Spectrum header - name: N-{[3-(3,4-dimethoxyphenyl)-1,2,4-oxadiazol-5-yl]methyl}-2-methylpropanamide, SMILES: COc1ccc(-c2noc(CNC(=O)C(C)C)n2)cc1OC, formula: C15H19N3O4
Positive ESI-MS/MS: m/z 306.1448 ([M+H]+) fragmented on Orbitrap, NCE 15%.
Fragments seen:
**over 30%** 128.070 / 72.081 [C4H10N+] / 100.076 [C5H10NO+] / 179.082 [C9H11N2O2+]
**5 to 30%** 236.103 [C11H14N3O3+] / 71.049 [C4H7O+]
